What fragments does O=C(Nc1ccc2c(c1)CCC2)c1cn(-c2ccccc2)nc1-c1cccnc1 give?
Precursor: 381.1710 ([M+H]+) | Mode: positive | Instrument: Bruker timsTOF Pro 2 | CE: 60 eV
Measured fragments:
5–30 %	77.039, 104.050, 116.050, 145.040, 191.073, 192.079, 193.078, 219.078, 221.082
> 30 %	220.088, 248.083
CCS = 204.8
